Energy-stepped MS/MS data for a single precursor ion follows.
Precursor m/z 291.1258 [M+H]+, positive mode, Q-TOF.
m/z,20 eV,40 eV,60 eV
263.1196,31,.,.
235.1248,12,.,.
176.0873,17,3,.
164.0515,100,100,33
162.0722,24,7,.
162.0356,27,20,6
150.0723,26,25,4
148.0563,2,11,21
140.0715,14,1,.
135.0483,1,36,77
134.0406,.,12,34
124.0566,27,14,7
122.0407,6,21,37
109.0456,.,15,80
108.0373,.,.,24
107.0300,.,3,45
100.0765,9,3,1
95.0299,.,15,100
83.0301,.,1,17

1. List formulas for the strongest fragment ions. 109.0456 C7H6F+, 95.0299 C6H4F+
2. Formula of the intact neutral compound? C14H15FN4O2
3. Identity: 4-[1-(4-fluorophenyl)-1H-1,2,3-triazole-4-carbonyl]-3-methylmorpholine
4. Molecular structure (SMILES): CC1COCCN1C(=O)c1cn(-c2ccc(F)cc2)nn1
